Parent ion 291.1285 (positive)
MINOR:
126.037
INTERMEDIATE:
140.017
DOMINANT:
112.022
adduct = [M+H]+
formula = C14H18N4OS
smiles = CCc1ncc(C(=O)N2CCCC2Cn2cccn2)s1
instrument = Bruker timsTOF Pro 2
collision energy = 60 eV
